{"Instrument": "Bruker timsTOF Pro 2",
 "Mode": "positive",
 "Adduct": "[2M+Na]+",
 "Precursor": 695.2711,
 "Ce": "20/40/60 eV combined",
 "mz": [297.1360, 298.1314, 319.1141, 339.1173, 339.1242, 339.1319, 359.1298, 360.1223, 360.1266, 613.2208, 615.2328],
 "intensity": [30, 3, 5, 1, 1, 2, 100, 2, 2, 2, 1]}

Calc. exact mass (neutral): 336.1398. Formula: C16H18F2N4O2. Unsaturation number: 9.
